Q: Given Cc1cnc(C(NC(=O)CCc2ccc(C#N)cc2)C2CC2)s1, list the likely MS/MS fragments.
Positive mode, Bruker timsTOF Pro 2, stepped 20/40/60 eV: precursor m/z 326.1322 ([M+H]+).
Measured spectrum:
[
    73.0107 ... 2%
    112.0218 ... 8% "C5H6NS+"
    118.0653 ... 2% "C8H8N+"
    119.0729 ... 2% "C8H9N+"
    136.0219 ... 3% "C7H6NS+"
    137.0299 ... 29% "C7H7NS+"
    150.0378 ... 30% "C8H8NS+"
    152.0536 ... 100% "C8H10NS+"
    154.0503 ... 6%
    326.1325 ... 5% "C18H20N3OS+"
]
Collision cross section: 171.9
